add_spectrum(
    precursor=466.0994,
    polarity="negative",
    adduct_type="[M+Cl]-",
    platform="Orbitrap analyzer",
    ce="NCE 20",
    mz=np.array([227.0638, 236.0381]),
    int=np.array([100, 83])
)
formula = C24H21N3O3S
groups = amide, lactam, methoxy, thioether, benzene ring
smiles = C(=O)(CC1SC(=Nc2ccccc2)N(c2ccccc2)C1=O)Nc1ccccc1OC
